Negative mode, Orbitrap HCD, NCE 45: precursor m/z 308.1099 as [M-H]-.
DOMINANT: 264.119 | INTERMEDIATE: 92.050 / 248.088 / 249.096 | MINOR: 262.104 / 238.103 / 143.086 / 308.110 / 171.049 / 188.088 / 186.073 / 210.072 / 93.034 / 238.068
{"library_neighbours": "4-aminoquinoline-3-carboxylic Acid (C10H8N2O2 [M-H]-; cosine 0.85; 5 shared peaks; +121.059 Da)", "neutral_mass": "309.1165", "candidate_formulas": "C10H18F2N5O2P (+1.8 ppm), C13H24ClNO3S (+2.1 ppm), C19H16FNO2 (+2.2 ppm), C11H23N3O3S2 (-2.9 ppm); 20 CHNOPSFCl formulas within 5 ppm", "formula": "C19H16FNO2", "fragments": "264.119 C18H15FN-; 248.088 C17H11FN-; 92.050 C6H6N-", "groups": "benzene ring; pyridine; aryl fluoride", "smiles": "CCc1c(O)cc(-c2ccc(F)cc2)n(-c2ccccc2)c1=O"}
